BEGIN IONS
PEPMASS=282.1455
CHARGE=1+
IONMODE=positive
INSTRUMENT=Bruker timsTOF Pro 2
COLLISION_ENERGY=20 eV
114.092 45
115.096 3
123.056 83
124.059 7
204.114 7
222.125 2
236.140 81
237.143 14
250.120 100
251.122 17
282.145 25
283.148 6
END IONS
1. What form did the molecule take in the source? [M+H]+
2. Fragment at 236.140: C12H18N3O2+
3. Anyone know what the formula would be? C13H19N3O4
4. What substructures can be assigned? carboxylic acid, amide, methoxy, pyrrolidine, pyrazole
5. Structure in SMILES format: COCC1(C(=O)O)CCCN1C(=O)c1cc(C)n(C)n1
